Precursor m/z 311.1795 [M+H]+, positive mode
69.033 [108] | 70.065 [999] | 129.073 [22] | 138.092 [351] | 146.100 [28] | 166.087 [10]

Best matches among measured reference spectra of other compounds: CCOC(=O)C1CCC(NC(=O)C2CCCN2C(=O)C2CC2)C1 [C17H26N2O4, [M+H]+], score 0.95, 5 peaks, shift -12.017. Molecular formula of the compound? C16H26N2O2S. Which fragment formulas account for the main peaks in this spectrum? 138.092 C8H12NO+; 70.065 C4H8N+; 69.033 C4H5O+. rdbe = 5. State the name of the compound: 1-cyclopropanecarbonyl-N-[2-(ethylsulfanyl)cyclopentyl]pyrrolidine-2-carboxamide. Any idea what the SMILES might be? CCSC1CCCC1NC(=O)C1CCCN1C(=O)C1CC1. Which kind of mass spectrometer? Bruker timsTOF Pro 2. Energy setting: 40 eV. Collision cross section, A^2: 174.8.
